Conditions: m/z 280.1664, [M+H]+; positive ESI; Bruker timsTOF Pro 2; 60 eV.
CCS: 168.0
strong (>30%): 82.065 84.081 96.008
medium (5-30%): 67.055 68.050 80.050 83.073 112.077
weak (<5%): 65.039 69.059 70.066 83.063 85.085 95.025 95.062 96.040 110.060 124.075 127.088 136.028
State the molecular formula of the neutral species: C14H21N3O3
Resolved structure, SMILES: CC(C)CC(=O)N1CCC(NC(=O)c2ccon2)CC1
Compound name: N-[1-(3-methylbutanoyl)piperidin-4-yl]-1,2-oxazole-3-carboxamide
